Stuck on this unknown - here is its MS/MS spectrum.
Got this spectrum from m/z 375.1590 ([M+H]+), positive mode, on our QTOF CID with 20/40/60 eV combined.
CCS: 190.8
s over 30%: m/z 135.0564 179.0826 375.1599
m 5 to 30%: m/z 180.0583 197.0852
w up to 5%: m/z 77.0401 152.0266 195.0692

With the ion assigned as [M+H]+, the free molecule has mass 375.1590 - 1.0073 = 374.1517.
Of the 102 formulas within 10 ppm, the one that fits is C19H23ClN4O2 (+2.1 ppm, RDBE 10).
Identify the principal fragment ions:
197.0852 C10H14ClN2+, loss of C9H10N2O2
195.0692 C10H12ClN2+, loss of C9H12N2O2
180.0583 C10H11ClN+, loss of C9H13N3O2
Pretty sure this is CC1Cc2c(C(=O)N3CCC(c4ccc(Cl)cn4)CC3)n[nH]c2C(C)O1 - formula checks out as C19H23ClN4O2.
Stereochemical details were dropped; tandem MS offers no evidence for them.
